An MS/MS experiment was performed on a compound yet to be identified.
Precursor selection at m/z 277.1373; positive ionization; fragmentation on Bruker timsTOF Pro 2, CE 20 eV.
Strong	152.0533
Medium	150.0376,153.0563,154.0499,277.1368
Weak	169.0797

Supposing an [M+H]+ ion, M works out to 277.1373 - 1.0073 = 276.1300 Da.
Formula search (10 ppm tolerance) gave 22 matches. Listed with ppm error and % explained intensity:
C15H20N2OS +1.4 ppm, 87%
C12H21FN2O2S -2.7 ppm, 83%
C8H17FN8S +7.0 ppm, 87%
No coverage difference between C15H20N2OS and C8H17FN8S was observed; formula = C15H20N2OS (+1.4 ppm, RDBE 7).
Explained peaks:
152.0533 C8H10NS+, loss of C7H11NO
150.0376 C8H8NS+, loss of C7H13NO
Record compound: 2-(cyclopent-2-en-1-yl)-N-[cyclopropyl(4-methyl-1,3-thiazol-2-yl)methyl]acetamide [C15H20N2OS] N(C(=O)CC1C=CCC1)C(c1nc(C)cs1)C1CC1
